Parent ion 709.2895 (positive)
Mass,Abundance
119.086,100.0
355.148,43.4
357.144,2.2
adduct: [2M+H]+
formula: C20H22N2O2S
fragments: 355.148 C20H23N2O2S+, 119.086 C9H11+
smiles: Cc1ccc(CS(=O)Cc2noc(Cc3ccccc3C)n2)cc1C
instrument: Bruker timsTOF Pro 2
collision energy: 20/40/60 eV combined
ccs: 263.9
